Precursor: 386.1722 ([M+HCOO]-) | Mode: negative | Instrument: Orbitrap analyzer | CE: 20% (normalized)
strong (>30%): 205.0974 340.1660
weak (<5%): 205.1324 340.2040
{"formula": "C19H23N3O3", "fragments": "340.1660 C19H22N3O3-; 205.0974 C11H13N2O2-", "neutral_losses": "CH2O2 (formic acid from the adduct) to 340.1660", "smiles": "CC(=O)c1cccc(NC(=O)Cn2c(C)nc(C(C)(C)C)cc2=O)c1"}
